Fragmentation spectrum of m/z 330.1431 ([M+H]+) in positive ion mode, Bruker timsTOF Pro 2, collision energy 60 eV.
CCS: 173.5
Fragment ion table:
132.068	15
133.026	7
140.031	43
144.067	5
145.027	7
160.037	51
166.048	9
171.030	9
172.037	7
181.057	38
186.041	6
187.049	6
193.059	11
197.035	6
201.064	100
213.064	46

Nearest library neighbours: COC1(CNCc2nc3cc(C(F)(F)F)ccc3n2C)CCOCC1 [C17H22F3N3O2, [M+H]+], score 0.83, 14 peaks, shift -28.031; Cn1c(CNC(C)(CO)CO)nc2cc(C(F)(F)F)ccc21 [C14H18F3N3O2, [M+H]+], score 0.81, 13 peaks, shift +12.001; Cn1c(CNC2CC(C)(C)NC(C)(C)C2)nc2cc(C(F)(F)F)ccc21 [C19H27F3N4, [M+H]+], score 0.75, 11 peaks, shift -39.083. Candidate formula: C15H18F3N3O2. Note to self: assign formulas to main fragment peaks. 213.064 C10H8F3N2+; 201.064 C9H8F3N2+; 181.057 C9H7F2N2+; 144.067 C9H8N2+; 132.068 C8H8N2+. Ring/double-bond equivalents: 7. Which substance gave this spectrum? {3-[({[1-methyl-5-(trifluoromethyl)-1H-1,3-benzodiazol-2-yl]methyl}amino)methyl]oxetan-3-yl}methanol. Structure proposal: Cn1c(CNCC2(CO)COC2)nc2cc(C(F)(F)F)ccc21.
